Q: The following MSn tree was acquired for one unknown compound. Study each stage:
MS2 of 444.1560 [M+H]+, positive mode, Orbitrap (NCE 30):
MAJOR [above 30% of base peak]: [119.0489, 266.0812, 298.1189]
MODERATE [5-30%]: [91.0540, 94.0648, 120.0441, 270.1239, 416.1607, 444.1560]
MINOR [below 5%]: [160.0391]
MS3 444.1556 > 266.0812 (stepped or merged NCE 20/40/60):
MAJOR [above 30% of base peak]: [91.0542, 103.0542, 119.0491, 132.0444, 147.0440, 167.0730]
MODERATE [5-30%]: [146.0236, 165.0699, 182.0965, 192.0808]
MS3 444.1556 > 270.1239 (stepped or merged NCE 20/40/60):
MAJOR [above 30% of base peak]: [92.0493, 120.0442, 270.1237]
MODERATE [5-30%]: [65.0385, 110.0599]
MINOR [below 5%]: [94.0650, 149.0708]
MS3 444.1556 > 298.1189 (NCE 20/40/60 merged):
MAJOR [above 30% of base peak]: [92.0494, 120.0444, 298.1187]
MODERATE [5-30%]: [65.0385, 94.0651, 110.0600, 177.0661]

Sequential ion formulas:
C25H22N3O5+ -(C9H10N2O2)-> C16H12NO3+
C25H22N3O5+ -(C10H6O3)-> C15H16N3O2+
C25H22N3O5+ -(C9H6O2)-> C16H16N3O3+
Elemental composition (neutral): C25H21N3O5
Give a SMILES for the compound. CC1Oc2ccc(NC(=O)c3cccc(NC(=O)C4Cc5ccccc5O4)c3)cc2NC1=O
